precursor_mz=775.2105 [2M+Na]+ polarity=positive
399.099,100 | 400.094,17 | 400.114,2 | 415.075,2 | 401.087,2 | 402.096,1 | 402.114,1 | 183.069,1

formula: C18H20N2O5S
smiles: c1(S(=O)(=O)NC)ccc(CCC(=O)NCc2ccc(C(=O)O)cc2)cc1
instrument: Bruker timsTOF Pro 2
collision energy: 20 eV
ccs: 263.8
